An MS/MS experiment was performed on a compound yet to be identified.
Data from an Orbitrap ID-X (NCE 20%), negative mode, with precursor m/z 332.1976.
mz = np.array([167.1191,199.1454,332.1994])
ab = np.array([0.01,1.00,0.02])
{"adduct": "[M-H]-", "formula": "C18H27N3O3", "rdbe": "7", "groups": "amide; methoxy; urea; benzene ring; piperidine", "smiles": "COCC(C)NC(=O)C1CCCN(C(=O)Nc2cccc(C)c2)C1"}
